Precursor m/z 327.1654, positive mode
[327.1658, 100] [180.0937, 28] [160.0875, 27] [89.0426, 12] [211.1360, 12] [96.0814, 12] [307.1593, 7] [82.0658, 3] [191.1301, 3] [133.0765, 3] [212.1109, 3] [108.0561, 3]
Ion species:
[M+H]+
Candidate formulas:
C15H23FN4OS (+1.4 ppm), C13H25F2N2O3P (+3.2 ppm), C11H23FN4O6 (-6.3 ppm), C17H21F3N2O (-7.6 ppm); 38 CHNOPSFCl formulas within 10 ppm
Formula:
C15H23FN4OS
Interpreted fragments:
211.1360 C10H16FN4+; 180.0937 C9H11FN3+; 160.0875 C9H10N3+; 96.0814 C6H10N+; 89.0426 C4H9S+
Neutral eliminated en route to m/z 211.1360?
C5H8OS
Substance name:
N-{[(2S,4S)-4-fluoro-1-(pyrimidin-4-yl)pyrrolidin-2-yl]methyl}-N-methyl-2-(methylsulfanyl)butanamide
Connectivity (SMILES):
c1cc(N2CC(F)CC2CN(C)C(=O)C(CC)SC)ncn1
Instrument:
Bruker timsTOF Pro 2
Collision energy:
20/40/60 eV combined
CCS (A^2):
170.9
